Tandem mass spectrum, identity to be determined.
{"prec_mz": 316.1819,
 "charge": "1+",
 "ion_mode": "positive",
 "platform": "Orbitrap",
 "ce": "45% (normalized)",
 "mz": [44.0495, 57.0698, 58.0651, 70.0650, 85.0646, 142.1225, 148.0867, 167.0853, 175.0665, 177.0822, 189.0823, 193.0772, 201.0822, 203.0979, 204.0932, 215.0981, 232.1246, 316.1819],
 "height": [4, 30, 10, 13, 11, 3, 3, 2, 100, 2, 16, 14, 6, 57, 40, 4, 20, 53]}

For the [M+H]+ case the neutral comes to 316.1819 - 1.0073 = 315.1746 Da.
10 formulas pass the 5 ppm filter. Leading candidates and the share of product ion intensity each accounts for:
C18H22FN3O -0.2 ppm, 100%
C8H20F3N9O +1.1 ppm, 76%
C10H26FN5O3S +1.9 ppm, 23%
C21H21N3 +3.4 ppm, 36%
C11H19F2N9 +4.7 ppm, 45%
Going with C18H22FN3O here - most fragments fit it, -0.2 ppm off, RDBE 9.
Peak-by-peak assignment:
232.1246 C13H15FN3+, loss of C5H8O
204.0932 C11H11FN3+, loss of C7H12O
203.0979 C12H12FN2+, loss of C6H11NO
189.0823 C11H10FN2+, loss of C7H13NO
175.0665 C10H8FN2+, loss of C8H15NO
85.0646 C5H9O+, loss of C13H14FN3
70.0650 C4H8N+, loss of C14H15FN2O
58.0651 C3H8N+, loss of C15H15FN2O
57.0698 C4H9+, loss of C14H14FN3O; butyl cation
Cleavage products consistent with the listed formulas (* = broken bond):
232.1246 *N1CCCn2nc(-c3ccc(F)cc3)cc2C1
85.0646 *C(=O)CCCC
57.0698 *CCCC
Here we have 1-[2-(4-FLUOROPHENYL)-4H,5H,6H,7H,8H-PYRAZOLO[1,5-A][1,4]DIAZEPIN-5-YL]PENTAN-1-ONE, C18H22FN3O, whose SMILES is C(=O)(CCCC)N1CCCn2nc(-c3ccc(F)cc3)cc2C1.
